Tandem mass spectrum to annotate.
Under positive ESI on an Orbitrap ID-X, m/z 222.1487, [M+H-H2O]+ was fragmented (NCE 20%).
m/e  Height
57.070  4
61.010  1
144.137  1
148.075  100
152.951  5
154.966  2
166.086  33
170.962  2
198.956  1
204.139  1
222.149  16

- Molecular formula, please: C13H21NO3
- How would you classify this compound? Benzenoids > Benzene and substituted derivatives > Benzyl alcohols
- functional_groups: phenol; alcohol; secondary amine; benzene ring
- Best-matching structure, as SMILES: CC(C)(C)NCC(O)c1ccc(O)c(CO)c1
- Name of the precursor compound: Salbutamol
